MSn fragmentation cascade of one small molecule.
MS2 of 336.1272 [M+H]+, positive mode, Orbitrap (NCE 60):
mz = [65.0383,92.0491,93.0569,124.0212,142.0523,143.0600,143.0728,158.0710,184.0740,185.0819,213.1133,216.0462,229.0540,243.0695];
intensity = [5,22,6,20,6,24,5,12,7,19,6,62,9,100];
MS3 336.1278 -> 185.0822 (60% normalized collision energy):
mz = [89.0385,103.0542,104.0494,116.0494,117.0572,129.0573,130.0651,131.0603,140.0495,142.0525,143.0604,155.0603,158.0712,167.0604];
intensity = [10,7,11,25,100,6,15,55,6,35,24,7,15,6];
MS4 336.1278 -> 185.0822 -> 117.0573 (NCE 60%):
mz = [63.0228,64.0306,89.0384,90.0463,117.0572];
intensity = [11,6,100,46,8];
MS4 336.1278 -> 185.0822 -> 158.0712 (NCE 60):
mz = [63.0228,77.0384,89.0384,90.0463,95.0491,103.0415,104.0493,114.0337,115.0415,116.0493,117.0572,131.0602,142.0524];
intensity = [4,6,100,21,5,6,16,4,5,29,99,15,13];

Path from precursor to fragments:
C18H18N5S+ -(C8H9NS)-> C10H9N4+ -(C2H2N3)-> C8H7N+
C18H18N5S+ -(C8H9NS)-> C10H9N4+ -(CHN)-> C9H8N3+
1. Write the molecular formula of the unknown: C18H17N5S
2. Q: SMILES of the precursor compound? CCn1c(SCc2cccnc2)nnc1-c1c[nH]c2ccccc12
